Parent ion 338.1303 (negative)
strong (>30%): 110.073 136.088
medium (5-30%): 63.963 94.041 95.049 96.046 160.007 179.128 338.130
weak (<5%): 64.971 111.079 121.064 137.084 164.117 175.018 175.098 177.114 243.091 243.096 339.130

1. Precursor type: [M-H]-
2. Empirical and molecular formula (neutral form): C14H21N5O3S
3. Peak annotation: 136.088 C7H10N3-, 110.073 C5H8N3-, 96.046 C5H6NO-
4. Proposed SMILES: Cc1noc(C)c1S(=O)(=O)NC1CCCn2nc(C(C)C)nc21
5. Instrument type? Bruker timsTOF Pro 2
6. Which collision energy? 40 eV
7. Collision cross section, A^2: 176.7
